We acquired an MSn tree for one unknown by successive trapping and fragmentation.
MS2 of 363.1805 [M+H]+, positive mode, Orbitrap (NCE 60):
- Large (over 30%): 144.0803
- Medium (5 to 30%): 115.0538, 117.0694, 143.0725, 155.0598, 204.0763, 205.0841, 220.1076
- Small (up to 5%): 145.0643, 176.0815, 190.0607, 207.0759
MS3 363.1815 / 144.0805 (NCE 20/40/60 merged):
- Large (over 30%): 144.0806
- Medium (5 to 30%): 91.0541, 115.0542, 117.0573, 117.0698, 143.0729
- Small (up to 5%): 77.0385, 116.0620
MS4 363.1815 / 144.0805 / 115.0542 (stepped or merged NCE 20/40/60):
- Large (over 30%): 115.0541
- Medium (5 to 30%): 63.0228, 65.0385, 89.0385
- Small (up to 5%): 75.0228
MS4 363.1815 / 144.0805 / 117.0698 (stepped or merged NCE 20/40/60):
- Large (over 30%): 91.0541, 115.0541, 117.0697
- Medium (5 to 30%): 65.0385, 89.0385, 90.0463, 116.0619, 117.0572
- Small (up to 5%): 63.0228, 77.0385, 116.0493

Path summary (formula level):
C21H23N4O2+, minus C11H13N3O2 gives C10H10N+, minus CH3N gives C9H7+
C21H23N4O2+, minus C11H13N3O2 gives C10H10N+, minus CHN gives C9H9+
{"formula": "C21H22N4O2", "smiles": "Cc1noc2nc(C(C)C)cc(C(=O)NCCc3c[nH]c4ccccc34)c12"}
